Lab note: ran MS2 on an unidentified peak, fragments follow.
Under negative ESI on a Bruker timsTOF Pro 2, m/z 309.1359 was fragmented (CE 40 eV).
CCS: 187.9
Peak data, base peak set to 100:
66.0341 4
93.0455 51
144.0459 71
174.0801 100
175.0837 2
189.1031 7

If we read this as [M-H]-, the neutral should be 309.1359 + 1.0073 = 310.1432 Da.
Taking C17H18N4O2 from the 32 candidates at 10 ppm (+0.6 ppm error, RDBE 11).
Peak-by-peak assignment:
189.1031 C11H13N2O-, loss of C6H4N2O
174.0801 C10H10N2O-, loss of C7H7N2O
144.0459 C9H6NO-, loss of C8H11N3O
93.0455 C5H5N2-, loss of C12H12N2O2
These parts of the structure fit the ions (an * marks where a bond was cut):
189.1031 *NCCc1c[nH]c2ccc(OC)cc12
174.0801 *NCCc1c[nH]c2ccc(O*)cc12
144.0459 *c1c[nH]c2ccc(OC)cc12
93.0455 *Nc1cccnc1
Everything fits COc1ccc2[nH]cc(CCNC(=O)Nc3cccnc3)c2c1, a C17H18N4O2 molecule.
